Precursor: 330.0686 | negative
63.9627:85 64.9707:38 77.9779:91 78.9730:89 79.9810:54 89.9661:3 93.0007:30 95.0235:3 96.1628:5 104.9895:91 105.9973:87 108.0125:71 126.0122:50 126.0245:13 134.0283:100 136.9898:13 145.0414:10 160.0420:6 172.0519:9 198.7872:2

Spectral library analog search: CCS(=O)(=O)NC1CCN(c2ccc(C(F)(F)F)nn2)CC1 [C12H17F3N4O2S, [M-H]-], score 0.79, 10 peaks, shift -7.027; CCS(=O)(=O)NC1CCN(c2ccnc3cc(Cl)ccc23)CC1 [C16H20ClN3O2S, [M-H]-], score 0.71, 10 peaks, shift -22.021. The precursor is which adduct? [M-H]-. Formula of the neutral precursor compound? C13H18ClN3O3S. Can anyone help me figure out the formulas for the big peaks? 134.0283 C4H8NO2S-; 108.0125 C2H6NO2S-; 105.9973 C2H4NO2S-; 104.9895 C2H3NO2S-; 79.9810 H2NO2S-; 78.9730 HNO2S-; 77.9779 CH2O2S-; 63.9627 O2S-. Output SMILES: CCS(=O)(=O)NC1CCN(C(=O)c2ccncc2Cl)CC1. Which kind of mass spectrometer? Bruker timsTOF Pro 2. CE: 60 eV. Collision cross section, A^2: 176.6.
